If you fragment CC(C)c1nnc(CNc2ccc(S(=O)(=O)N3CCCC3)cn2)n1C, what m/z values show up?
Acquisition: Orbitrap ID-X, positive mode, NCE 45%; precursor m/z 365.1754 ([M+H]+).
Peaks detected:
strong (>30%): 126.1025 [C6H12N3+] 138.1025 [C7H12N3+]
medium (5-30%): 70.0651 [C4H8N+] 84.0807 153.1134 [C7H13N4+] 230.1400 [C12H16N5+] 240.0800 [C10H14N3O2S+] 246.1348
weak (<5%): 82.0651 94.0651 95.0729 108.0807 111.0790 [C5H9N3+] 171.0223 [C6H7N2O2S+] 215.1166
